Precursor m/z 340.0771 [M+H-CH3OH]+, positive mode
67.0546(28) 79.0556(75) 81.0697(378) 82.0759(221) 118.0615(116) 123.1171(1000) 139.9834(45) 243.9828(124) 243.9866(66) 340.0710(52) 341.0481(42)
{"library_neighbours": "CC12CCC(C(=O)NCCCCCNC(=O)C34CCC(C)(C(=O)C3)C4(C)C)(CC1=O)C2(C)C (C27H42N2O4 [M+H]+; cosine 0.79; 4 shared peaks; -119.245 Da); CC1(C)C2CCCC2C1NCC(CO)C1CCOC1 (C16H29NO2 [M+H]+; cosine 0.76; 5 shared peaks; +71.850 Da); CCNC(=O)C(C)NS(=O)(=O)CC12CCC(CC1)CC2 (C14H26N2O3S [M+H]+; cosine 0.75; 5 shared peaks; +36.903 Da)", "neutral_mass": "371.0958", "formula": "C17H22ClNO4S", "smiles": "COC(=O)c1ccc(Cl)cc1S(=O)(=O)N1C(C)CC2CCCCC21", "name": "methyl 4-chloro-2-[(2-methyl-octahydro-1H-indol-1-yl)sulfonyl]benzoate", "instrument": "Bruker timsTOF Pro 2", "collision_energy": "stepped 20/40/60 eV", "ccs": "170.9"}
